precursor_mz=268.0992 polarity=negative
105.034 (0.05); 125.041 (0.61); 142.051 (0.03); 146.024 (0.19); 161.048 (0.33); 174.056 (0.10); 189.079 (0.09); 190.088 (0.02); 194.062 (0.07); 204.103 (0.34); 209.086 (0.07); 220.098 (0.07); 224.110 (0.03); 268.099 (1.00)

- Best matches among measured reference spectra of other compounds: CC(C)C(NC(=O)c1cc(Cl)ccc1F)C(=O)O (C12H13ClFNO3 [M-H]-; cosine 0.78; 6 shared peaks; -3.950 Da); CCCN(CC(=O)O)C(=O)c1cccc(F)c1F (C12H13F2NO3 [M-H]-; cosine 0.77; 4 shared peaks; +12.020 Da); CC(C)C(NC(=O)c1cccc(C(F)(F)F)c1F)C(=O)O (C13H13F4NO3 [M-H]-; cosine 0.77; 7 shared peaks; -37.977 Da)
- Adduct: [M-H]-
- Predicted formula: C13H16FNO4
- Structure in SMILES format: COc1ccc(C(=O)NC(C(=O)O)C(C)C)c(F)c1
- MS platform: Bruker timsTOF Pro 2
- CE: 20 eV
- Collision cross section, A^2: 230.9
